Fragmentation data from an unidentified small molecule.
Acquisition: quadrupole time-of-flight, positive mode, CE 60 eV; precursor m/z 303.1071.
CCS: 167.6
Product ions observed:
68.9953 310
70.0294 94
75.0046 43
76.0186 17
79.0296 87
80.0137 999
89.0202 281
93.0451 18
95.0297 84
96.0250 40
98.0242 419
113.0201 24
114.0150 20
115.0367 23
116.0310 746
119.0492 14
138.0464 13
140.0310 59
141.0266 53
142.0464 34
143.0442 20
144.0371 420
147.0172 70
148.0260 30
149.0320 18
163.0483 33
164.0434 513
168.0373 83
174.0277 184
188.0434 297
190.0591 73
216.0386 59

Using [M+H]+, the arithmetic 303.1071 - 1.0073 gives 302.0998 Da for M.
The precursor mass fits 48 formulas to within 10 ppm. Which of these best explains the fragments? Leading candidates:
C13H17F2N2O2P +0.8 ppm, 100%
C12H13F3N4O2 +2.5 ppm, 100%
C9H15ClN8O2 -2.7 ppm, 96%
C10H10N10O2 +3.3 ppm, 97%
C9H14N6O6 +7.8 ppm, 92%
In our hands C12H13F3N4O2 and C13H17F2N2O2P covered the product ions equally; we went with C12H13F3N4O2 (+2.5 ppm, RDBE 7).
Fragment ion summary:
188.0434 C7H5F3N3+, loss of C5H9NO2
174.0277 C6H3F3N3+, loss of C6H11NO2
164.0434 C5H5F3N3+, loss of C7H9NO2
144.0371 C5H4F2N3+, loss of C7H10FNO2
98.0242 C4H4NO2+, loss of C8H10F3N3
80.0137 C4H2NO+, loss of C8H12F3N3O
79.0296 C4H3N2+, loss of C8H11F3N2O2
70.0294 C3H4NO+, loss of C9H10F3N3O
68.9953 CF3+, loss of C11H14N4O2
The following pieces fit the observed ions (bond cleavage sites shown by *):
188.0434 *CC(*)Nc1ccc(C(F)(F)F)nn1
174.0277 *C(*)Nc1ccc(C(F)(F)F)nn1
164.0434 *Nc1ccc(C(F)(F)F)nn1
98.0242 *C1CC(=O)N(*)C1=O
The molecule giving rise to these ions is CC(C)N1C(=O)CC(Nc2ccc(C(F)(F)F)nn2)C1=O (C12H13F3N4O2).
